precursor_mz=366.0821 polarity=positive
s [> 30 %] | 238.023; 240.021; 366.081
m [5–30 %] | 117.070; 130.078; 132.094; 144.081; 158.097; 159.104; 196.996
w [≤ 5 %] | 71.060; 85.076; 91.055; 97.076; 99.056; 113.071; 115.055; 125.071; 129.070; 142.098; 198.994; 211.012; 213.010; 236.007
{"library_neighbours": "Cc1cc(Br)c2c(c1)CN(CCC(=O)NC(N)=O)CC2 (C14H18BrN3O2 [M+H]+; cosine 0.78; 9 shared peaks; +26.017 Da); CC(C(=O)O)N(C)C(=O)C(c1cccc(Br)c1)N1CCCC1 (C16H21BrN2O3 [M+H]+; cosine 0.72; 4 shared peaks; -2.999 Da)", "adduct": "[M+H]+", "formula": "C16H20BrN3O2", "smiles": "Cc1cc(Br)cc2c1CN(CC(=O)N1CCNC(=O)C1)CC2", "instrument": "Bruker timsTOF Pro 2", "collision_energy": "20/40/60 eV combined", "ccs": "184.4"}
